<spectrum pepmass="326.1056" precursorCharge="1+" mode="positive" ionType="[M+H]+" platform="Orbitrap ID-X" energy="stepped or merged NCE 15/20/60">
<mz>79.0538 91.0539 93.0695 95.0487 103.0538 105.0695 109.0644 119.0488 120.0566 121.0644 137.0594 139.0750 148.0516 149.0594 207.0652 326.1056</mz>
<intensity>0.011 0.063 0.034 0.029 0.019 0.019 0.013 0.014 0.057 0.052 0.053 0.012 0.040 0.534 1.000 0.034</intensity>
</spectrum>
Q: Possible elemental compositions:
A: C15H19NO5S (-0.2 ppm), C10H17ClF5N3O (+0.9 ppm), C8H14ClF2N9O (+1.6 ppm), C10H20ClN5O3S (+2.4 ppm), C7H19Cl2F2N7O (-4.0 ppm); 27 CHNOPSFCl formulas within 5 ppm
Q: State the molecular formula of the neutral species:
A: C15H19NO5S
Q: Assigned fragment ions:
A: 207.0652 C11H11O4+; 149.0594 C9H9O2+; 148.0516 C9H8O2+; 137.0594 C8H9O2+; 121.0644 C8H9O+; 120.0566 C8H8O+; 93.0695 C7H9+; 91.0539 C7H7+
Q: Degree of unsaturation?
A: 7
Q: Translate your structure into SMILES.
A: Cc1cc(C(=O)N2CC[S+]([O-])CC2)cc(C)c1OCC(=O)O
